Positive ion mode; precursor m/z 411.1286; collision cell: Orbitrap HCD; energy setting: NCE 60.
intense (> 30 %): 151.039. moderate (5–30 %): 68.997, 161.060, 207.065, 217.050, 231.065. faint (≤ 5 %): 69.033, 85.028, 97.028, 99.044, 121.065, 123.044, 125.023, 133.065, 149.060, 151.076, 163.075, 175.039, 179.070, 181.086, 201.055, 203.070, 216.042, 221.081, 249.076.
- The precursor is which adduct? [M+H]+
- Proposed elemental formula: C19H22O10
- Note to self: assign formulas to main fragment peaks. 231.065 C13H11O4+, 217.050 C12H9O4+, 207.065 C11H11O4+, 201.055 C12H9O3+, 161.060 C10H9O2+, 151.039 C8H7O3+, 125.023 C6H5O3+, 68.997 C3HO2+
- Determine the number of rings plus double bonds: 9
- To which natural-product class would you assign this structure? Polyketides / Cyclic polyketides
- What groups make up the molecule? phenol, alcohol, methoxy, glycoside, benzene ring
- Compound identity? Aloenin
- Resolved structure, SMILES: COc1cc(-c2c(C)cc(O)cc2OC2OC(CO)C(O)C(O)C2O)oc(=O)c1
- Where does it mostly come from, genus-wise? Aloe
